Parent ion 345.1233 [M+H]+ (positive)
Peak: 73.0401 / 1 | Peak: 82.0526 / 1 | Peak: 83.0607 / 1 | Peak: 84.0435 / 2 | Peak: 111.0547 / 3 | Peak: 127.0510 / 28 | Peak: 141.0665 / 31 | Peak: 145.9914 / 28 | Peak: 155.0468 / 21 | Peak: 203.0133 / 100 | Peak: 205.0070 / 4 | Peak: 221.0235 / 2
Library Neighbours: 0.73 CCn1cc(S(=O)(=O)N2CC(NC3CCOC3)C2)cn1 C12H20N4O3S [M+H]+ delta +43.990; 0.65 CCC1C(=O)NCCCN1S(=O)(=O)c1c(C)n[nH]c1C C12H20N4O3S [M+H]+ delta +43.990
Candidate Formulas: C13H20N4O5S (+1.7 ppm), C10H24N4O5S2 (-8.1 ppm), C13H25FO5S2 (+9.5 ppm); 81 CHNOPSFCl formulas within 10 ppm
Formula: C13H20N4O5S
Fragments: 203.0133 C6H7N2O4S+; 145.9914 C4H4NO3S+; 141.0665 C6H9N2O2+; 127.0510 C5H7N2O2+
Smiles: c1c(S(=O)(=O)N(CC(N)=O)C2CCCC2)c(=O)n(C)c(=O)n1C
Name: 2-(N-cyclopentyl-1,3-dimethyl-2,4-dioxo-1,2,3,4-tetrahydropyrimidine-5-sulfonamido)acetamide
Instrument: Bruker timsTOF Pro 2
Collision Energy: 60 eV
Ccs: 174.8
